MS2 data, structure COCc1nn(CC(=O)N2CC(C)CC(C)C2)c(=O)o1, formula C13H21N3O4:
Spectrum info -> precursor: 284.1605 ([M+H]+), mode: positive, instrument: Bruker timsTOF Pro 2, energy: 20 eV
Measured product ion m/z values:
- strong: 140.108 [C8H14NO+] 284.161 [C13H22N3O4+]
- medium: 167.119 195.114 208.145 [C11H18N3O+] 240.172 [C12H22N3O2+] 252.135 [C12H18N3O3+]
- weak: 112.113 [C7H14N+]
CCS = 166.1
